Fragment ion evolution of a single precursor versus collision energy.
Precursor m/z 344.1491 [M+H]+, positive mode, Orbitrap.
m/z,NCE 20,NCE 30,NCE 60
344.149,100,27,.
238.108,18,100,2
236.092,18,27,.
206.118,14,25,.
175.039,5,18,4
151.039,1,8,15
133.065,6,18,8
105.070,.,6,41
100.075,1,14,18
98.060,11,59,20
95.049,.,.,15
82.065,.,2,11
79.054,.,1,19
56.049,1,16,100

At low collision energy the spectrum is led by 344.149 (C19H22NO5+); at high energy, 56.049 (C3H6N+) takes over.
Which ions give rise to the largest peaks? 238.108 C12H16NO4+, 236.092 C12H14NO4+, 206.118 C12H16NO2+, 175.039 C10H7O3+, 151.039 C8H7O3+, 133.065 C9H9O+, 105.070 C8H9+, 100.075 C5H10NO+. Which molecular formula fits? C19H21NO5. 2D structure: O=C(O)c1ccc(OCC(O)CN2CCOc3ccccc3C2)cc1.
